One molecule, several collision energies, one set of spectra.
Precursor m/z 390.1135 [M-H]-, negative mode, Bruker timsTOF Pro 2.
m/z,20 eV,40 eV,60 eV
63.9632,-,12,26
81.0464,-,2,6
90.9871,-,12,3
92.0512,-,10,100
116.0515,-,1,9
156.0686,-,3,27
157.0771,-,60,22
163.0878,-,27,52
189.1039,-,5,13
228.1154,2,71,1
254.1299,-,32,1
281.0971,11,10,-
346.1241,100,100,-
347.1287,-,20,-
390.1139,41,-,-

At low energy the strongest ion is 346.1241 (C17H20N3O3S-), but at high energy 92.0512 (C6H6N-) outgrows it.
Annotate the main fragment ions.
346.1241 C17H20N3O3S-; 254.1299 C15H16N3O-; 228.1154 C13H14N3O-; 157.0771 C10H9N2-; 92.0512 C6H6N-; 90.9871 C2H3O2S-; 63.9632 O2S-
Which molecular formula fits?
C18H21N3O5S
Which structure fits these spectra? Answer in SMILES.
CCN(C(=O)c1ccc(-n2ncc(C(=O)O)c2C)cc1)C1CCS(=O)(=O)C1
